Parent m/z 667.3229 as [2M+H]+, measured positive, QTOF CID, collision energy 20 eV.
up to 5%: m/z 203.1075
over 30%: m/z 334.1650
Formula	C18H23NO5
Name	4-[3-(cyclohexyloxy)benzoyl]morpholine-3-carboxylic acid
Smiles	O=C(O)C1COCCN1C(=O)c1cccc(OC2CCCCC2)c1
